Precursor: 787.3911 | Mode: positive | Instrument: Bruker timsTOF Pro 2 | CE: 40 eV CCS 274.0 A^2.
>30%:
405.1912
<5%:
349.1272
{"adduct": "[2M+Na]+", "neutral_mass": "382.2005", "formula": "C21H26N4O3", "rdbe": "11", "groups": "amide, carbamate, benzene ring, pyrazole", "smiles": "Cc1c(C(=O)N2CCc3c(cccc3N3CCOC3=O)C2)cnn1C(C)(C)C"}
